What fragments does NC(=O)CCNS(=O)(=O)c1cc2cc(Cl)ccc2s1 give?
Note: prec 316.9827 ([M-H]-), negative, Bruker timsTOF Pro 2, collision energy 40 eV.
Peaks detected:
166.973 100 C8H4ClS-
245.945 51 C8H5ClNO2S2-
77.966 51 NO2S-
181.983 24
106.992 18
79.982 12 H2NO2S-
180.975 5
Ion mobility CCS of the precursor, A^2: 168.8
